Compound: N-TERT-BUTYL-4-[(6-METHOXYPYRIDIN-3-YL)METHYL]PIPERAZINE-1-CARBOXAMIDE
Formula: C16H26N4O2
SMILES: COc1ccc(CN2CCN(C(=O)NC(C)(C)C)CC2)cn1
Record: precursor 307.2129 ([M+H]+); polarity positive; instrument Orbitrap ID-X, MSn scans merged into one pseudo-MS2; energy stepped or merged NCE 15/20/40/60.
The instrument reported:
42.0339 <7> "C2H4N+" / 53.0385 <25> "C4H5+" / 67.0541 <8> "C5H7+" / 94.0650 <18> "C6H8N+" / 122.0599 <97> "C7H8NO+" / 208.1446 <100> "C11H18N3O+"
